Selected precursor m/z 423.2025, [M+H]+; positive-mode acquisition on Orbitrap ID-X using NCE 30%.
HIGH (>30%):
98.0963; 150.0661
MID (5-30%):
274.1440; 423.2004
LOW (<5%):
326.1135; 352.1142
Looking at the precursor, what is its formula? C23H27N4O4+. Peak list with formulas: 274.1440 C16H20NO3+; 150.0661 C7H8N3O+; 98.0963 C6H12N+. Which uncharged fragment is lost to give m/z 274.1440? C7H7N3O. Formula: C23H26N4O4. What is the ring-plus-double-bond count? 13. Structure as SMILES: Cc1cn2nc(OCC3CCN(C(=O)CC4COc5ccccc5O4)CC3)ccc2n1.
